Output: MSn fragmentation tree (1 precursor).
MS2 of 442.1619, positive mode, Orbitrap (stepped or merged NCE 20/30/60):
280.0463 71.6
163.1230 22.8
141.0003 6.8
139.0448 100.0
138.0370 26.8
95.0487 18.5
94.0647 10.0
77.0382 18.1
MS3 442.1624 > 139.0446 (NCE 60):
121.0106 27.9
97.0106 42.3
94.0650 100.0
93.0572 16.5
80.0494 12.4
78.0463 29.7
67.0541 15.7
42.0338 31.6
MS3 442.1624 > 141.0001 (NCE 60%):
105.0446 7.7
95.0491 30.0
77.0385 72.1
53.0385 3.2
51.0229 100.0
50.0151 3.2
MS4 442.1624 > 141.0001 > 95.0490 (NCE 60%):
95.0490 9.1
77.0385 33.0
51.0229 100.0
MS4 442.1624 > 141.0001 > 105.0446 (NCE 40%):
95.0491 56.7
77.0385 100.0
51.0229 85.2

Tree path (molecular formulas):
C23H28N3O2S2+ -(C16H19N2O2S)-> C7H9NS+
C23H28N3O2S2+ -(C17H23N3S)-> C6H5O2S+
Q: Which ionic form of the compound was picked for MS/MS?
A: [M+H]+
Q: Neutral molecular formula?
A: C23H27N3O2S2
Q: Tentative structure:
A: CC(NS(=O)(=O)c1ccccc1)C(c1cccs1)N1CCN(c2ccccc2)CC1
